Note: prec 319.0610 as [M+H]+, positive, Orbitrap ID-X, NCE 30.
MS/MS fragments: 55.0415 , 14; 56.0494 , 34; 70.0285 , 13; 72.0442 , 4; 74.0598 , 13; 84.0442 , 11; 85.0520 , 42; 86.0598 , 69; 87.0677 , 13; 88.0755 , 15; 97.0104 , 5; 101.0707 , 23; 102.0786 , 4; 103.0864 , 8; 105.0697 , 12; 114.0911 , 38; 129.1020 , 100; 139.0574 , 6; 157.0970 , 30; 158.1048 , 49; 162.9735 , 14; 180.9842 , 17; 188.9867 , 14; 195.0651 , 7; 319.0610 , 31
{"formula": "C13H16Cl2N2O3", "precursor_ion": "C13H17Cl2N2O3+", "smiles": "CC(Oc1ccc(Cl)cc1Cl)C(=O)NN1CCOCC1", "name": "2-(2,4-dichlorophenoxy)-N-morpholin-4-ylpropanamide"}
